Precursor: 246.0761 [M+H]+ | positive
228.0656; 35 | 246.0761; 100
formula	C13H11NO4
precursor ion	C13H12NO4+
fragments	228.0656 C13H10NO3+
smiles	COc1ccccc1-c1ccc(C(=O)O)c(=O)[nH]1
instrument	Orbitrap ID-X
collision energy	NCE 20%
